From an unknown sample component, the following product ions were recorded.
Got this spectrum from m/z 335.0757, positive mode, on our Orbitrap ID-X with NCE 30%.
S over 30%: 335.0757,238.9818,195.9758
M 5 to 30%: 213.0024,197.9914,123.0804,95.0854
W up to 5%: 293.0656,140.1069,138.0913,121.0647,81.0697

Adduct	[M+H]+
Neutral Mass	334.0681
Precursor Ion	C16H20BrN2O+
Fragments	238.9818 C9H8BrN2O+, 213.0024 C8H10BrN2+, 195.9758 C8H7BrN+
Formula	C16H19BrN2O
Rdbe	8
Groups	amide, benzene ring, aryl bromide
Smiles	CC(=NNC(=O)C1C2CCCCC21)c1ccc(Br)cc1
